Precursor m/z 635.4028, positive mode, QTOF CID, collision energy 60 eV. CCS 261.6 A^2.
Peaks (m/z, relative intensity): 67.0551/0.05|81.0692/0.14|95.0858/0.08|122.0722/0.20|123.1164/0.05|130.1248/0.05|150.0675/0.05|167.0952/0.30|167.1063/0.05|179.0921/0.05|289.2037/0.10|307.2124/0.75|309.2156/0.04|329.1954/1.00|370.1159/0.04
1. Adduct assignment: [2M+Na]+
2. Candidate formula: C16H26N4O2
3. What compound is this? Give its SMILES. n1c(C(=O)NC(CCO)C2CCCCC2)cc(C)nc1NC
